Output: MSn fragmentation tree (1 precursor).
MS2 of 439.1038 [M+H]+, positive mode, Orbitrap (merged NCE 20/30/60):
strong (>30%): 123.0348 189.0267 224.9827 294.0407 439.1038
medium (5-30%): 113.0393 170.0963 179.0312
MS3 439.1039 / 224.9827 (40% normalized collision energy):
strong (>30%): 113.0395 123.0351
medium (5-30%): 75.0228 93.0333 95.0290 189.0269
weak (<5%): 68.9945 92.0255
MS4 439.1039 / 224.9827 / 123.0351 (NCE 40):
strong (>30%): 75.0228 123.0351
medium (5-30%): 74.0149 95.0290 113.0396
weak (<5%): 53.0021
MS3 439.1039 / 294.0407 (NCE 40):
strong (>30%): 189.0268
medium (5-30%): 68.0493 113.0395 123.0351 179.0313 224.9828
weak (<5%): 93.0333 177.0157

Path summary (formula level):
C19H18F3N4O3S+, minus C12H14N4 gives C7H4F3O3S+
C19H18F3N4O3S+, minus C8H7N3 gives C11H11F3NO3S+
Molecular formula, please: C19H17F3N4O3S. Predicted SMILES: O=S(=O)(c1ccc(OC(F)(F)F)cc1)N1CCC(n2cc(-c3ccccc3)nn2)C1.
